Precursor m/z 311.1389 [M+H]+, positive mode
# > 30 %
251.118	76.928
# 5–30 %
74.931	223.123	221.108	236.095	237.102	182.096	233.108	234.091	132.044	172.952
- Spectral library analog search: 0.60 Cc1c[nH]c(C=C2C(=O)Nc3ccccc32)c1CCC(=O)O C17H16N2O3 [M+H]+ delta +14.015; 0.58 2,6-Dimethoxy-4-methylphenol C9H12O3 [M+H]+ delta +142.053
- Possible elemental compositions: C18H18N2O3 (-0.4 ppm), C11H18N8OS (-2.6 ppm), C11H24ClN4O2P (-3.0 ppm), C13H21F3N2OS (-3.4 ppm); 20 CHNOPSFCl formulas within 5 ppm
- Neutral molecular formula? C18H18N2O3
- Superclass/class: Indoles and derivatives / Indolines
- Connectivity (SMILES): Cc1[nH]c(C=C2C(=O)Nc3ccccc32)c(C)c1CCC(=O)O
- State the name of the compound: Orantinib
- Instrument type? Orbitrap ID-X
- Energy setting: NCE 60%
